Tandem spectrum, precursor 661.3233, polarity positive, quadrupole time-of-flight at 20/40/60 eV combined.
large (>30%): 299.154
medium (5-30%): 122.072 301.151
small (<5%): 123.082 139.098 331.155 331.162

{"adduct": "[2M+H]+", "formula": "C18H22N2O4", "name": "2-(3,4-dimethoxyphenyl)-N-[(furan-3-yl)methyl]pyrrolidine-1-carboxamide", "smiles": "COc1ccc(C2CCCN2C(=O)NCc2ccoc2)cc1OC"}
